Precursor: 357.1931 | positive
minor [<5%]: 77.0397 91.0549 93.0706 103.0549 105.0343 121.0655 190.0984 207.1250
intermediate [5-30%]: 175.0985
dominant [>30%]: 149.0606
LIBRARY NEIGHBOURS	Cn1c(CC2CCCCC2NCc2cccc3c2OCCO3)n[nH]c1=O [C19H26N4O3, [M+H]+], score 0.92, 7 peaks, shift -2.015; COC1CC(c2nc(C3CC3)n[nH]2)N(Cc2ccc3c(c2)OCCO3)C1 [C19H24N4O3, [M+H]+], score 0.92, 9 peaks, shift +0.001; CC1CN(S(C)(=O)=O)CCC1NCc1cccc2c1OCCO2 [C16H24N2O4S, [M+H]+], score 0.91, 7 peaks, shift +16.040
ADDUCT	[M+H]+
FORMULA	C19H24N4O3
FRAGMENTS	175.0985 C9H11N4+, 149.0606 C9H9O2+
DIAGNOSTIC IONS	91.0549 = benzyl/tropylium, 77.0397 = phenyl
RDBE	10
SMILES	COC1CC(c2nc(C3CC3)n[nH]2)N(Cc2cccc3c2OCCO3)C1
INSTRUMENT	Bruker timsTOF Pro 2
COLLISION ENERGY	40 eV
CCS	181.3
